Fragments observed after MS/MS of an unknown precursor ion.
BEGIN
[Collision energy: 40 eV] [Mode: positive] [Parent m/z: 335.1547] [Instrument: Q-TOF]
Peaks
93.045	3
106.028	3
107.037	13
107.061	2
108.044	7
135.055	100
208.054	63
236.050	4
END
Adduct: [M+H]+
Neutral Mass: 334.1463
Formula: C16H22N4O2S
Rdbe: 8
Groups: amide, thioether, piperidine, furan
Smiles: Cc1occc1-c1nnc(SCC(=O)N2CCC(C)CC2)n1C
